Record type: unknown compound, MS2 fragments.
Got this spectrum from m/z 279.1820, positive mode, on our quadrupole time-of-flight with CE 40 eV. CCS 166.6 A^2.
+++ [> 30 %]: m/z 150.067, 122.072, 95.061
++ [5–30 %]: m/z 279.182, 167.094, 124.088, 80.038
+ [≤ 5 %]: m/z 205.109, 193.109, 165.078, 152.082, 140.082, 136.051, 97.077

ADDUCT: [M+H]+
FORMULA: C14H22N4O2
SMILES: CN(C)c1cnc(C(=O)NC2CCOC(C)(C)C2)cn1
